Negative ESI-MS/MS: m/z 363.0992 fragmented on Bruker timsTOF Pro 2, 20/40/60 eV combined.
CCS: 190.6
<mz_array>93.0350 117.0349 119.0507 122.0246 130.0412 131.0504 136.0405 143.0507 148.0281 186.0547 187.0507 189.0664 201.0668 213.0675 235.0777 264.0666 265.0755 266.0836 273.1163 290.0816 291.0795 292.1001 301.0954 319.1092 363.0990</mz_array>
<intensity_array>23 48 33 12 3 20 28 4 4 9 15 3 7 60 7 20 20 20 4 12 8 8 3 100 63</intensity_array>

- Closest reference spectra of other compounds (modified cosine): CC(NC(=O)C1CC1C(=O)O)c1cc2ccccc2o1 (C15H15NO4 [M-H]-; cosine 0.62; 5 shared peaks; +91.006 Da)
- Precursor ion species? [M-H]-
- Formula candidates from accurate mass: C21H20N2S2 (-0.9 ppm), C20H16N2O5 (+1.5 ppm), C14H25N2O3PS2 (+5.6 ppm); 132 CHNOPSFCl formulas within 10 ppm
- Which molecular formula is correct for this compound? C20H16N2O5
- Assign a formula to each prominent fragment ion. 319.1092 C19H15N2O3-; 119.0507 C8H7O-; 117.0349 C8H5O-
- Substructures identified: amide, nitro, benzene ring
- What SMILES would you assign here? c1c(C(=O)N(Cc2ccc([N+](=O)[O-])cc2)C2CC2)oc2ccccc2c1=O
